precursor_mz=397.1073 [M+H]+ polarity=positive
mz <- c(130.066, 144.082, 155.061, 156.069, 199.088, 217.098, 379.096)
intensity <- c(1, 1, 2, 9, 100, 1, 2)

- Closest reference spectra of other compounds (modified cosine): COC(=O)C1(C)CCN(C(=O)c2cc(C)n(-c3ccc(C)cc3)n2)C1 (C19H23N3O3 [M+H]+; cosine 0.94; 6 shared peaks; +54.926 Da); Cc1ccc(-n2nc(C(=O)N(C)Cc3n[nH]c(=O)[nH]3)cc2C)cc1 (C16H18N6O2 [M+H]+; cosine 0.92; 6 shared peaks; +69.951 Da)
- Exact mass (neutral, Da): 396.0989
- Candidate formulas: C17H18ClFN4O4 (-0.1 ppm), C18H22ClN2O4P (-1.4 ppm), C11H21F4N4O3PS (-2.0 ppm), C20H17ClN4O3 (+2.8 ppm); 202 CHNOPSFCl formulas within 10 ppm
- Formula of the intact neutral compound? C20H17ClN4O3
- Connectivity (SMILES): Cc1ccc(-n2nc(C(=O)Nc3cc4c(cc3Cl)NC(=O)CO4)cc2C)cc1
- Which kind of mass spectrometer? Bruker timsTOF Pro 2
- Which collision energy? 40 eV
- Collision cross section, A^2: 201.8
